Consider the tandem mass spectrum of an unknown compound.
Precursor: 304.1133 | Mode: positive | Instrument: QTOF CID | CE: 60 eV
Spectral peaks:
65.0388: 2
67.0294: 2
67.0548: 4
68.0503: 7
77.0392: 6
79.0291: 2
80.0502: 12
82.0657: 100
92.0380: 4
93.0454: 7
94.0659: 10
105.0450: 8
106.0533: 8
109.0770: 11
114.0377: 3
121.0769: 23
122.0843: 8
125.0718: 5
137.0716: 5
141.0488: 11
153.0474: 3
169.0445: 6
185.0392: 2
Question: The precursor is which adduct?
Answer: [M+H]+
Question: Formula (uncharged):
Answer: C12H18FN3O3S
Question: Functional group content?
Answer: alcohol, sulfonamide, pyrrolidine, imidazole
Question: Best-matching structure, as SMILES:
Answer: O=S(=O)(c1cn2c(n1)CCCC2)N1CCC(F)(CO)C1
